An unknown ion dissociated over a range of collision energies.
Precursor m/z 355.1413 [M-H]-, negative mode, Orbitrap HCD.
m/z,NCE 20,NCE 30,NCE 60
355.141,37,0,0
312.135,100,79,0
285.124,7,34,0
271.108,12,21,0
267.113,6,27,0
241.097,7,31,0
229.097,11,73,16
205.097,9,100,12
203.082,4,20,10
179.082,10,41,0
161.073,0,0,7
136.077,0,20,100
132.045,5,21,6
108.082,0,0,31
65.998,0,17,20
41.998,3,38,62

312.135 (C17H18N3O3-) rules the low-energy spectrum, and 136.077 (C8H10NO-) rules the high-energy one.
- So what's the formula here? C18H20N4O4
- Report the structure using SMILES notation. CC(C)c1cc(C(=O)N2CC3CC2C3c2ocnc2C(N)=O)cc(=O)[nH]1
